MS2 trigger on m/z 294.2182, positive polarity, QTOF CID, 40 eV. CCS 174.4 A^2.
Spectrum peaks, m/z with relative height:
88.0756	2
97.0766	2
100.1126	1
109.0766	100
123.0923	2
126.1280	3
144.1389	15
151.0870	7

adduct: [M+H]+
formula: C16H27N3O2
smiles: Cc1c(CCC(=O)N2CCCOC(C(C)C)C2)cnn1C
